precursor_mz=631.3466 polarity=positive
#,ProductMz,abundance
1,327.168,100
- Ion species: [2M+Na]+
- Give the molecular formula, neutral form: C17H24N2O3
- Assign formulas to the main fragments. 327.168 C17H24N2NaO3+
- Which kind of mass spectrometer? Bruker timsTOF Pro 2
- CE: 40 eV
- CCS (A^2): 247.8
